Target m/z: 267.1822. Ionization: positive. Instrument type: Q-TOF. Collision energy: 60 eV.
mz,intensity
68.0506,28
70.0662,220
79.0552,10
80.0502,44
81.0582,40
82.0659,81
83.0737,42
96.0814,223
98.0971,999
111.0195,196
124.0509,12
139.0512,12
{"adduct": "[M+H]+", "neutral_mass": "266.1743", "precursor_ion": "C13H23N4O2+", "fragments": "111.0195 C4H3N2O2+, 98.0971 C6H12N+, 96.0814 C6H10N+, 82.0659 C5H8N+, 70.0662 C4H8N+", "formula": "C13H22N4O2", "rdbe": "5", "groups": "amide; tertiary amine; piperidine; pyrazole", "smiles": "CCOc1cc(C(=O)N(C)C2CCCN(C)C2)n[nH]1"}
